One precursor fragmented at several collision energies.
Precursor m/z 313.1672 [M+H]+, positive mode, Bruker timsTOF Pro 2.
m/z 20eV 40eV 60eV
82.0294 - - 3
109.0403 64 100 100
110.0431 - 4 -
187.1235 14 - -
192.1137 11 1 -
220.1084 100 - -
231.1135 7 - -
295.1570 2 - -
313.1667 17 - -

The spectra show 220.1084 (C11H14N3O2+) as the strongest signal at low energy, with 109.0403 (C5H5N2O+) taking its place at high energy.
Q: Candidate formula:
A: C17H20N4O2
Q: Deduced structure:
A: Cn1cc(C(=O)N2CCCC(C(=O)Nc3ccccc3)C2)cn1
Q: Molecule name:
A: 1-(1-methyl-1H-pyrazole-4-carbonyl)-N-phenylpiperidine-3-carboxamide
